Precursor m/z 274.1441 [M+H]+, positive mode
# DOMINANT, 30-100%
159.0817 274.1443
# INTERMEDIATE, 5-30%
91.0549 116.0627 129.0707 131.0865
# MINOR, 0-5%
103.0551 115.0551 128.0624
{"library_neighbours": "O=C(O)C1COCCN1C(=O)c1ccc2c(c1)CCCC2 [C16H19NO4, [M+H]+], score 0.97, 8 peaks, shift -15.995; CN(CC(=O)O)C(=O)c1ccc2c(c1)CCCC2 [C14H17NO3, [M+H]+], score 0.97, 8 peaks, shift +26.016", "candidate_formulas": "C16H19NO3 (+1.2 ppm), C14H21F2NS (+2.0 ppm), C11H22F3NOS (-2.2 ppm); 13 CHNOPSFCl formulas within 10 ppm", "formula": "C16H19NO3", "smiles": "O=C(O)C1CCN(C(=O)c2ccc3c(c2)CCCC3)C1", "name": "1-(5,6,7,8-tetrahydronaphthalene-2-carbonyl)pyrrolidine-3-carboxylic acid", "instrument": "Bruker timsTOF Pro 2", "collision_energy": "stepped 20/40/60 eV", "ccs": "166.8"}
